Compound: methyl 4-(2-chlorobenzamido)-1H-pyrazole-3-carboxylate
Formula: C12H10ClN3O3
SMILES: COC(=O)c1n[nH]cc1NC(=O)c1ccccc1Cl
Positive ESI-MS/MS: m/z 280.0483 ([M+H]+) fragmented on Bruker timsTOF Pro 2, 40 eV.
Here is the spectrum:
-----
111.000 ... 47 C6H4Cl+,
136.014 ... 20 C5H2N3O2+,
138.995 ... 100 C7H4ClO+
-----
Ion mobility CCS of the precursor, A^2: 240.8
